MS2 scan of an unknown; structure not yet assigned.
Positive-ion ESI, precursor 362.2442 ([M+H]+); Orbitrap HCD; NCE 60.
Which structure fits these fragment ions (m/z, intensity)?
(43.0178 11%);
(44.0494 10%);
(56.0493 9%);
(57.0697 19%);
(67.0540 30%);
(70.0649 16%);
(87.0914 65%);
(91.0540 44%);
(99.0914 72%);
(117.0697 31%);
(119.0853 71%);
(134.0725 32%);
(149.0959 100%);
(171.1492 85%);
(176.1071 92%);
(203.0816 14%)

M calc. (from [M+H]+): 362.2442 - 1.0073 = 361.2369 Da
Accurate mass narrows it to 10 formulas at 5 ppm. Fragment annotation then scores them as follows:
C13H31N9OS -0.8 ppm, 82%
C20H31N3O3 +1.1 ppm, 100%
C17H32FN3O4 -2.1 ppm, 50%
C14H32N7O2P +3.9 ppm, 80%
Consensus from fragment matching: C20H31N3O3 (+1.1 ppm error, RDBE 7).
Peak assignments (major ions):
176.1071 C11H14NO+, loss of C9H18N2O2
171.1492 C9H19N2O+, loss of C11H13NO2
149.0959 C10H13O+, loss of C10H19N3O2
119.0853 C9H11+, loss of C11H21N3O3
99.0914 C5H11N2+, loss of C15H21NO3
Product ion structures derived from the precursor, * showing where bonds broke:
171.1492 *N1CCN(C2CCOCC2)CC1
149.0959 *C(C)c1cc(C)ccc1OC
119.0853 *c1ccc(C)cc1C(*)C
ID: COc1ccc(C)cc1C(C)NC(=O)N1CCN(C2CCOCC2)CC1  FORMULA: C20H31N3O3
